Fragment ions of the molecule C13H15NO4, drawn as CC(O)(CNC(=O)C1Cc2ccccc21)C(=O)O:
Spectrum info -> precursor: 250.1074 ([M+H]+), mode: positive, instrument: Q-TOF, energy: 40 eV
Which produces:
176.108,0.098;160.074,0.033;158.097,0.044;146.062,0.038
132.081,0.095;130.066,0.039;121.066,0.087;120.081,0.025
118.066,0.114;117.071,0.028;105.071,0.077;103.055,1.000
93.070,0.026;91.055,0.038;77.039,0.166;74.061,0.051
CCS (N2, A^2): 154.9
